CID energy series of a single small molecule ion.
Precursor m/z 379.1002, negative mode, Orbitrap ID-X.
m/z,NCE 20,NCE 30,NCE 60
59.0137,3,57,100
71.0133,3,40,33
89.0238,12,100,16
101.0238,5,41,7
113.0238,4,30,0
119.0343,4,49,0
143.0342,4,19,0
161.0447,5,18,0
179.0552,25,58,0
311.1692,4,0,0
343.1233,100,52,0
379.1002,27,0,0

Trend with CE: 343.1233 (C12H23O11-) dominant early, 59.0137 (C2H3O2-) dominant late.
Question: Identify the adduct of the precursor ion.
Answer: [M+Cl]-
Question: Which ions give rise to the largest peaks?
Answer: 343.1233 C12H23O11-, 179.0552 C6H11O6-, 161.0447 C6H9O5-, 143.0342 C6H7O4-, 119.0343 C4H7O4-, 113.0238 C5H5O3-, 101.0238 C4H5O3-, 89.0238 C3H5O3-
Question: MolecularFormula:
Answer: C12H24O11
Question: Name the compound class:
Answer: Fatty Acyls / Fatty acyl glycosides
Question: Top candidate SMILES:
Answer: OCC(O)C(O)C(OC1OC(CO)C(O)C(O)C1O)C(O)CO
